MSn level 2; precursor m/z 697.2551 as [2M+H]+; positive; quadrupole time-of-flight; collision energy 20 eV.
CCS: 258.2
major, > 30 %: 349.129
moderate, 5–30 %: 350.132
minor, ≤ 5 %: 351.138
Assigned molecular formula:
C19H16N4O3
Equivalents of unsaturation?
14
